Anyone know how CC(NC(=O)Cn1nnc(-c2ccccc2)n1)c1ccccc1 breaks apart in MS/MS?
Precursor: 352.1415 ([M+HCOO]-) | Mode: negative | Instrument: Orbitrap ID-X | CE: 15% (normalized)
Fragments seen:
306.135 (Intensität 100)
159.066 (Intensität 33)
44.998 (Intensität 33)
